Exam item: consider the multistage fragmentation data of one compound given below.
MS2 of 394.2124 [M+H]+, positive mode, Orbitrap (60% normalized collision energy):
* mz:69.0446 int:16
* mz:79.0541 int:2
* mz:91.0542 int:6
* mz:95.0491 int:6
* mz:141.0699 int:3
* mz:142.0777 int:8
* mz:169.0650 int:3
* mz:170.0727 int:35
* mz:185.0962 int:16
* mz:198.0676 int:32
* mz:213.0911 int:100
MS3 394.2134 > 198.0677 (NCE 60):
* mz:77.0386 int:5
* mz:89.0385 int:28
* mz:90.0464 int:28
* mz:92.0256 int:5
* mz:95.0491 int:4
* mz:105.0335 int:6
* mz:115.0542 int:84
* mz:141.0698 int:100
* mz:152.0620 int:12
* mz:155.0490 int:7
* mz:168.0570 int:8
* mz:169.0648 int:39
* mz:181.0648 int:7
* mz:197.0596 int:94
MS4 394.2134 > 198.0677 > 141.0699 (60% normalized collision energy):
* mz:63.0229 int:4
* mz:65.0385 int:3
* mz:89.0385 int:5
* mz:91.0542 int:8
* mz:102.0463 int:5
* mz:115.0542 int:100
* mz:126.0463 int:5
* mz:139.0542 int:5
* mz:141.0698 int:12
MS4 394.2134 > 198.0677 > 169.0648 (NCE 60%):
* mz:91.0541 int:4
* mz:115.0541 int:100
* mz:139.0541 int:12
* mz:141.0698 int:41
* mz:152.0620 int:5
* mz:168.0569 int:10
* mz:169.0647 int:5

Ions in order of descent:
C23H28N3O3+ -(C10H18N3O)-> C13H10O2+ -(C2HO2)-> C11H9+
C23H28N3O3+ -(C10H18N3O)-> C13H10O2+ -(CHO)-> C12H9O+
Q: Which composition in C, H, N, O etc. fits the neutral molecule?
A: C23H27N3O3
Q: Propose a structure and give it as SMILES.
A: COc1ccccc1Oc1ccc(CNC2CC(Cn3ccnc3)CC2O)cc1
